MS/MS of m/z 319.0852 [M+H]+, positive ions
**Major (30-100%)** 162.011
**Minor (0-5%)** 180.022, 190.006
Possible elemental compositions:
C16H15ClN2O3 (+2.5 ppm), C13H22Cl2F2S (-2.5 ppm), C9H17F3N4OS2 (-5.2 ppm), C11H24Cl2N2S2 (+6.7 ppm), C11H21ClF2N2S2 (-7.4 ppm); 76 CHNOPSFCl formulas within 10 ppm
What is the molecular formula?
C16H15ClN2O3
Precursor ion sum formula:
C16H16ClN2O3+
What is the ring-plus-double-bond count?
10
Translate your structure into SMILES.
O=C(O)C1CCCN(C(=O)c2ccc3ccc(Cl)cc3n2)C1
Instrument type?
Bruker timsTOF Pro 2
Which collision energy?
40 eV
Collision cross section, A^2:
170.3
